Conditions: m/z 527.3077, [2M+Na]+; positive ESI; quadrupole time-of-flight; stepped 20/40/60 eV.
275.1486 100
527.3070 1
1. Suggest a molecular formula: C12H20N4O2
